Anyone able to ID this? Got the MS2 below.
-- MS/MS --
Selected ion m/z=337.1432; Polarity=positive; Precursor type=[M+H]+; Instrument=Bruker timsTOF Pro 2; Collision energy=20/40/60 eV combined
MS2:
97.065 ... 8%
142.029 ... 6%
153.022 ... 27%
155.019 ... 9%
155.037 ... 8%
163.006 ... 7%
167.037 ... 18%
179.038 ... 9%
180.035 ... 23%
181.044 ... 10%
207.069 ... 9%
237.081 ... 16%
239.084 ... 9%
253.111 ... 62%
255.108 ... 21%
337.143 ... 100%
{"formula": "C16H21ClN4O2", "rdbe": "8", "groups": "alcohol, aniline nitrogen, benzene ring, piperidine, aryl chloride", "smiles": "Cc1nc(CNc2cc(Cl)ccc2N2CCC(CO)CC2)no1"}
